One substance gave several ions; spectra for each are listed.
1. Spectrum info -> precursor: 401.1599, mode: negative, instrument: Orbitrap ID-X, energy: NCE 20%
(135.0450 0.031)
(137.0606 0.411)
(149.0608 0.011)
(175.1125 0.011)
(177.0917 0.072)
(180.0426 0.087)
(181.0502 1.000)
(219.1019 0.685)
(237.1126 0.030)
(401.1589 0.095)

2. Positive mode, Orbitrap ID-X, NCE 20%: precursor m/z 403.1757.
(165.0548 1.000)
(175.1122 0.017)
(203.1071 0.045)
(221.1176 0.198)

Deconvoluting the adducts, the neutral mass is 402.1672 from 401.1599 as [M-H]-; 402.1684 from 403.1757 as [M+H]+.
- Determine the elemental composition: C22H26O7
- MS2 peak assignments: from the [M+H]+ precursor, 221.1176 C13H17O3+, 203.1071 C13H15O2+, 165.0548 C9H9O3+
- SMILES: CCCC1=CC2=C(CO1)C(=O)C(C)(O)C(OC(=O)c1c(C)cc(OC)cc1O)C2
